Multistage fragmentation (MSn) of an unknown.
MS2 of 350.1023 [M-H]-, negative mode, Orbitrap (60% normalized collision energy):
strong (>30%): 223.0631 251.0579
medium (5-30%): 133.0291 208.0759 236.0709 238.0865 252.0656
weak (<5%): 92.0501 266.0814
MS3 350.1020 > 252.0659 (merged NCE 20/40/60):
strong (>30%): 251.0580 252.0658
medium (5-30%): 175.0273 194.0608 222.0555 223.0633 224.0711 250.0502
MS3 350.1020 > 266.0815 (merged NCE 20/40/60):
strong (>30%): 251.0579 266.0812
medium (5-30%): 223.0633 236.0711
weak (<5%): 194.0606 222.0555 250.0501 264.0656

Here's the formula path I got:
C20H16NO5- -(C5H6O2)-> C15H10NO3-
C20H16NO5- -(C4H4O2)-> C16H12NO3-
Question: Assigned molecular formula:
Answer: C20H17NO5
Question: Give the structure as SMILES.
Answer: c1c(C=CC(=O)Nc2ccccc2C(=O)O)ccc(OCC#C)c1OC
